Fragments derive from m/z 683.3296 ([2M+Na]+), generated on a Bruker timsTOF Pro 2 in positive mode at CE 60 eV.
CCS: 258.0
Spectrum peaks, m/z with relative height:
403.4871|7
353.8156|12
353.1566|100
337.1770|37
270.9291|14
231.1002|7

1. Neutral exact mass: 330.1692
2. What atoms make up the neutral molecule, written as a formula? C17H22N4O3
3. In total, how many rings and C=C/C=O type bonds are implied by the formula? 9
4. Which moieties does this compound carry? amide, pyrrolidine, furan, pyrimidine
5. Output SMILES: Cc1coc(C)c1C(=O)N1CCC(c2cc(O)nc(N(C)C)n2)C1
